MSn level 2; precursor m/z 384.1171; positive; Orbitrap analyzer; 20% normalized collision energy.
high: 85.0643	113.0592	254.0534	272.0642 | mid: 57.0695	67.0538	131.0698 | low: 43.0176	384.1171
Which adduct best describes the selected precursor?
[M+H]+
State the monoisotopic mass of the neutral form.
383.1093
To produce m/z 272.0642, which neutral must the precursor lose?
C6H8O2
Provide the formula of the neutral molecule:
C17H16F3N3O4
Detected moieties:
carboxylic acid, amide, benzene ring, pyrazole, trifluoromethyl
Inferred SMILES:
O=C(O)c1cnn(-c2cccc(NC(=O)C3CCCOC3)c2)c1C(F)(F)F
